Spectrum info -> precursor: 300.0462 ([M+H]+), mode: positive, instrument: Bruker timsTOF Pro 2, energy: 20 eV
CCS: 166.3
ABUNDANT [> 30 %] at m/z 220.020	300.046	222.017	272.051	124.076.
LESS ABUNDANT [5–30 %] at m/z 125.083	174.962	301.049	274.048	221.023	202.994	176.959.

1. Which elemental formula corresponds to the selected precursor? C13H15ClNO3S+
2. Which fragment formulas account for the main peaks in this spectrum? 272.051 C12H15ClNO2S+; 220.020 C8H11ClNO2S+; 174.962 C6H4ClO2S+; 125.083 C7H11NO+; 124.076 C7H10NO+
3. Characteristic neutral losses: CO (carbon monoxide) to 272.051
4. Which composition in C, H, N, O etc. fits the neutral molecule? C13H14ClNO3S
5. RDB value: 7
6. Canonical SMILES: C#CCCC(=O)NCCS(=O)(=O)c1ccc(Cl)cc1
7. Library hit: N-[2-(4-chlorobenzenesulfonyl)ethyl]pent-4-ynamide
